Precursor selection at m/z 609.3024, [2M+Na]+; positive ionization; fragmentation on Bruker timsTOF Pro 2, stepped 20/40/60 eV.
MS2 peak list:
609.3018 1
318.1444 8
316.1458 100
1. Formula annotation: C15H23N3OS
2. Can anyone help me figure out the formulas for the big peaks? 316.1458 C15H23N3NaOS+
